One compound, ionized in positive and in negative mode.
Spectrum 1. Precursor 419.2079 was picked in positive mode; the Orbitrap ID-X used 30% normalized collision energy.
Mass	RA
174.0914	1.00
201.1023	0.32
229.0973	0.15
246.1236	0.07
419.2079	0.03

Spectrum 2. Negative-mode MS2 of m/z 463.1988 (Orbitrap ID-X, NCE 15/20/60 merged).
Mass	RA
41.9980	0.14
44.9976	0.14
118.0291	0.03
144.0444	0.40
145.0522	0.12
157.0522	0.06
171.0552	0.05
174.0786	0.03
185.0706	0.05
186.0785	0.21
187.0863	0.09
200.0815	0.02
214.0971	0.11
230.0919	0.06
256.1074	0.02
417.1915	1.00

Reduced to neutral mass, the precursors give 418.2006 from 419.2079 as [M+H]+; 418.2006 from 463.1988 as [M+HCOO]-.
FORMULA	C24H26N4O3
FRAGMENTS	from the [M+HCOO]- precursor, 417.1915 C24H25N4O3-; 41.9980 CNO-
SMILES	COc1ccc(-c2n[nH]c(C)c2CC(=O)NCCc2c[nH]c3ccc(OC)cc23)cc1
